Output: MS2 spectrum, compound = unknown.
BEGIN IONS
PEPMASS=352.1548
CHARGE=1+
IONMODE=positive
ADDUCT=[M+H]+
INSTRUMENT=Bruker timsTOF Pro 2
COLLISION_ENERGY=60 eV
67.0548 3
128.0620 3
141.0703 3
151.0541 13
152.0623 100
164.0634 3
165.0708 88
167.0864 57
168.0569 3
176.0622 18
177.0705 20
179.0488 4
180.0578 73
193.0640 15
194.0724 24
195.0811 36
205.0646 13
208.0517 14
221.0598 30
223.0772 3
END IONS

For [M+H]+ the neutral molecule weighs 352.1548 - 1.0073 = 351.1475.
Candidate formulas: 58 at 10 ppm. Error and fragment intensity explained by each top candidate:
C21H21NO4 +1.3 ppm, 100%
C11H19F2N7O4 +2.5 ppm, 85%
C15H22N5O3P +4.3 ppm, 87%
C14H18FN7O3 +5.7 ppm, 95%
C19H18FN5O -5.7 ppm, 100%
Coverage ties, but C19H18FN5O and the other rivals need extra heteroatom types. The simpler C21H21NO4 is right (+1.3 ppm; RDBE 12).
Fragments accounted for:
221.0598 C15H9O2+, loss of C6H13NO2
195.0811 C14H11O+, loss of C7H11NO3
194.0724 C14H10O+, loss of C7H12NO3
193.0640 C14H9O+, loss of C7H13NO3
180.0578 C13H8O+, loss of C8H14NO3
177.0705 C14H9+, loss of C7H13NO4
176.0622 C14H8+, loss of C7H14NO4
167.0864 C13H11+, loss of C8H11NO4
165.0708 C13H9+, loss of C8H13NO4
Fragment-to-structure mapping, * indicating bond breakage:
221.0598 *c1cc2cccc(-c3ccccc3OC)c2o1
195.0811 *c1cc2cccc(-c3ccccc3*)c2o1
194.0724 *c1cc2cccc(-c3ccccc3*)c2o1
193.0640 *c1cc2cccc(-c3ccccc3*)c2o1
Confirmed: COc1ccccc1-c1cccc2cc(C(=O)NC3CCOCC3)oc12 (C21H21NO4).
